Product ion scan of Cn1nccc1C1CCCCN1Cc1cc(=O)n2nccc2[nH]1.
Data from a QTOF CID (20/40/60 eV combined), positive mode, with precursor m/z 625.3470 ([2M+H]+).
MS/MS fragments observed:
m/z  relative abundance  ion
149.1074  14  C9H13N2+
165.0767  6  C7H9N4O+
177.0770  2  C8H9N4O+
217.1073  5  C11H13N4O+
230.1288  10
313.1779  100  C16H21N6O+
